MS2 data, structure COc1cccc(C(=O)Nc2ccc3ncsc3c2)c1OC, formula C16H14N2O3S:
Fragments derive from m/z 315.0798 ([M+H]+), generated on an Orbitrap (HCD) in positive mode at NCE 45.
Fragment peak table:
strong (>30%): 151.032 [C7H7N2S+]
medium (5-30%): 136.022 [C7H6NS+] 152.016 165.055 [C9H9O3+] 285.033 [C14H9N2O3S+] 299.049 [C15H11N2O3S+] 300.056 [C15H12N2O3S+] 315.080 [C16H15N2O3S+]
weak (<5%): 122.036 [C7H6O2+] 135.014 [C7H5NS+] 257.038 [C13H9N2O2S+]
